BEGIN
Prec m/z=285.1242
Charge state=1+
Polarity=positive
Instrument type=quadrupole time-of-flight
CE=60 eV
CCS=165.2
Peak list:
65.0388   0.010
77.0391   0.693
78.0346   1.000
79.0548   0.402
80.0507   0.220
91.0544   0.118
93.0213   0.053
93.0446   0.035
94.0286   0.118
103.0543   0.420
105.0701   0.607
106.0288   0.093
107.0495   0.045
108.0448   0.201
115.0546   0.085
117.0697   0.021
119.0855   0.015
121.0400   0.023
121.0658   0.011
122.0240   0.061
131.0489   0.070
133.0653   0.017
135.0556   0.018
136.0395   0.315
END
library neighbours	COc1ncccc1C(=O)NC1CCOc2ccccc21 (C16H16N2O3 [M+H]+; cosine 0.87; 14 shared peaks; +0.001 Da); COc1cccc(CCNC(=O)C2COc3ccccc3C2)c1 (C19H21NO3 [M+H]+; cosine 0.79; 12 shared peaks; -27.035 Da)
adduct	[M+H]+
neutral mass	284.1161
formula	C16H16N2O3
diagnostic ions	91.0544 = benzyl/tropylium, 77.0391 = phenyl
smiles	COc1ncccc1C(=O)NC1COc2ccccc2C1
